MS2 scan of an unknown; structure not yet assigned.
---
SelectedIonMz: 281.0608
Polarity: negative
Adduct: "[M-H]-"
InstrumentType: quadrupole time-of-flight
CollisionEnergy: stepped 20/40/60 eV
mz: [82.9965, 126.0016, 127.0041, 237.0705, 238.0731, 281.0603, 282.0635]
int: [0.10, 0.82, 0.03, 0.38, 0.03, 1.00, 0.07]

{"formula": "C12H14N2O4S", "smiles": "NC(=O)c1csc(C(=O)N2CCCC(C(=O)O)C2)c1", "name": "1-(4-carbamoylthiophene-2-carbonyl)piperidine-3-carboxylic acid"}
